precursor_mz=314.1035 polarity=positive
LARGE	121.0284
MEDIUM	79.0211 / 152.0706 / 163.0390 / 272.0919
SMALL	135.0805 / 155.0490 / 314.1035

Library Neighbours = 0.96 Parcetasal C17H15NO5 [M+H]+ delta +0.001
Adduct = [M+H]+
Candidate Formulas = C11H17F2NO7 (-3.5 ppm), C17H15NO5 (+3.8 ppm), C9H16F5NO5 (+4.3 ppm); 22 CHNOPSFCl formulas within 5 ppm
Formula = C17H15NO5
Fragments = 272.0919 C15H14NO4+; 163.0390 C9H7O3+; 152.0706 C8H10NO2+; 121.0284 C7H5O2+
Neutral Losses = C2H2O (ketene) to 272.0919
Class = Phenylpropanoids and polyketides > Depsides and depsidones
Smiles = CC(=O)Nc1ccc(OC(=O)c2ccccc2OC(C)=O)cc1
Name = Benorilate
Instrument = Orbitrap ID-X
Collision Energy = NCE 15%
